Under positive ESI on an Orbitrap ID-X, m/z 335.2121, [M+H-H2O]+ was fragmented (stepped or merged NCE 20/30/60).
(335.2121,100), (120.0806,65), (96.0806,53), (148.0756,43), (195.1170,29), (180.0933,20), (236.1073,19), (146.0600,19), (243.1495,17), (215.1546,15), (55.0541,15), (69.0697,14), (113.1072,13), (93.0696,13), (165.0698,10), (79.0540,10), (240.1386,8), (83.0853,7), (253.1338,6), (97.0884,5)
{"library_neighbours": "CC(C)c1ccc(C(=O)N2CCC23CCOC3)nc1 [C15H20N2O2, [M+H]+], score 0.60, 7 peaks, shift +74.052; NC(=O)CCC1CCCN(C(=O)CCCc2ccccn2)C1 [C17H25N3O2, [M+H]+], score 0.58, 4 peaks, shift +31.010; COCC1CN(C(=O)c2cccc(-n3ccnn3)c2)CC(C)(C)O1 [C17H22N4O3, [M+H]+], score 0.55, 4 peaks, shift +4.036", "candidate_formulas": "C14H30ClFN6O (+0.1 ppm), C22H28N2O2 (+0.9 ppm), C16H34Cl2N4 (-1.9 ppm), C17H29ClN6 (+3.3 ppm), C20H33O3P (-3.8 ppm); 15 CHNOPSFCl formulas within 5 ppm", "formula": "C22H28N2O2", "fragments": "148.0756 C9H10NO+, 120.0806 C8H10N+, 96.0806 C6H10N+", "smiles": "c1(C(O)(C(=O)NNC2CCCCC2)c2ccc(C)cc2)ccc(C)cc1"}
